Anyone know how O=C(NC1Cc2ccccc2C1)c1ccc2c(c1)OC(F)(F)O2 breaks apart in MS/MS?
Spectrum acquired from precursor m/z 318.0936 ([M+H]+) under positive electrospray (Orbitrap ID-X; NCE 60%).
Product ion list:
44.0130 <44>
91.0540 <86>
115.0541 <280>
117.0697 <1000>
139.0190 <55>
185.0047 <110>
